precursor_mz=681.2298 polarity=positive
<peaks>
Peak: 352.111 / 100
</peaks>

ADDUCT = [2M+Na]+
FORMULA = C17H19N3O2S
PRECURSOR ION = C34H38N6NaO4S2+
INSTRUMENT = Bruker timsTOF Pro 2
COLLISION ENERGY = 20 eV
CCS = 268.9
